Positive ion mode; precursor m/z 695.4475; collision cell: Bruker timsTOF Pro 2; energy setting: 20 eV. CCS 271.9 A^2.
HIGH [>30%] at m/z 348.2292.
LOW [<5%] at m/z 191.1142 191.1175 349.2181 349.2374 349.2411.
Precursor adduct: [2M+H]+. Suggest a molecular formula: C19H29N3O3. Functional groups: amide, pyrazole. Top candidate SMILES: Cn1cc(C(=O)NC2CCOC3(CCOC3)C2)c(C2CCCCC2)n1. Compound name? 3-cyclohexyl-N-{2,6-dioxaspiro[4.5]decan-9-yl}-1-methyl-1H-pyrazole-4-carboxamide.
